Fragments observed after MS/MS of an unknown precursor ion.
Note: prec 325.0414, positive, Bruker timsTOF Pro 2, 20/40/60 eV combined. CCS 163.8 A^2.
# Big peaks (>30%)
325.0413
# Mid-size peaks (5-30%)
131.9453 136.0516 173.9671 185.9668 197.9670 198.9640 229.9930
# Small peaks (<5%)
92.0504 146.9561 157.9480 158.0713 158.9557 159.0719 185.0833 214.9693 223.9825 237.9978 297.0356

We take [M+H]+, so the intact neutral weighs 325.0414 - 1.0073 = 324.0341 Da.
The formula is C11H13BrN6O (+2.2 ppm, RDBE 8).
Observed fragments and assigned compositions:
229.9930 C7H9BrN3O+, loss of C4H5N3
197.9670 C6H5BrN3+, loss of C5H9N3O
185.9668 C5H5BrN3+, loss of C6H9N3O
173.9671 C4H5BrN3+, loss of C7H9N3O
158.0713 C9H8N3+, loss of C2H6BrN3O
136.0516 C6H6N3O+, loss of C5H8BrN3
Which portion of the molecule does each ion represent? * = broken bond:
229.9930 *C(CN(*)c1ncncc1Br)OC
197.9670 *CN(C*)c1ncncc1Br
173.9671 *N(*)c1ncncc1Br
This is 5-bromo-4-[(3S,4S)-3-methoxy-4-(1H-1,2,3-triazol-4-yl)pyrrolidin-1-yl]pyrimidine (C11H13BrN6O): n1cnc(N2CC(OC)C(c3c[nH]nn3)C2)c(Br)c1
The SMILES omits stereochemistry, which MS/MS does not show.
